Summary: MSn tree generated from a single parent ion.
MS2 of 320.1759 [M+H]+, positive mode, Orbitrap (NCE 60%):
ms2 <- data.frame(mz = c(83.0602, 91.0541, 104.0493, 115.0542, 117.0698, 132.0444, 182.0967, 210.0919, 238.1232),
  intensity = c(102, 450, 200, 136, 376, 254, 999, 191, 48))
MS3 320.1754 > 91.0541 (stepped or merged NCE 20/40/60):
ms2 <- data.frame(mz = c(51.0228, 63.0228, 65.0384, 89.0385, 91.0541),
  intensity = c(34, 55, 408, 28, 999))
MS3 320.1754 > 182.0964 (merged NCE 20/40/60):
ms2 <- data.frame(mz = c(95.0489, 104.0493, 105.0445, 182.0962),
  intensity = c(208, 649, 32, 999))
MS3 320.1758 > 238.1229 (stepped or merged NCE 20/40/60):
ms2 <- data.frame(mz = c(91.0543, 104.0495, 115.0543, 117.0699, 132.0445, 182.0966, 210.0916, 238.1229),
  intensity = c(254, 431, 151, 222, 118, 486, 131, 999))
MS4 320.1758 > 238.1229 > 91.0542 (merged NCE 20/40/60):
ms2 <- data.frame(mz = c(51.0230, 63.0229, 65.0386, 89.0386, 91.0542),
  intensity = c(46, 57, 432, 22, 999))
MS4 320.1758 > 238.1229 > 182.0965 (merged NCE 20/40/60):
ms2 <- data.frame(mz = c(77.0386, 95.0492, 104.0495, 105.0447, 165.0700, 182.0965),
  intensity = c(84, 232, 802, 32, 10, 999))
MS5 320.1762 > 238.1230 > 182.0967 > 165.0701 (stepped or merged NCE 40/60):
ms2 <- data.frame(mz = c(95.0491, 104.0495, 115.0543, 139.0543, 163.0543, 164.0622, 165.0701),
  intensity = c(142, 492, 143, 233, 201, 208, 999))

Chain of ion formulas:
C20H22N3O+ -(C7H10N2O)-> C13H12N+
C20H22N3O+ -(C4H6N2)-> C16H16NO+ -(C3H4O)-> C13H12N+ -(H3N)-> C13H9+
Determine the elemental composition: C20H21N3O
Chemical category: Diphenylmethanes
Identity: Imidafenacin
Assigned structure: Cc1nccn1CCC(C(N)=O)(c1ccccc1)c1ccccc1
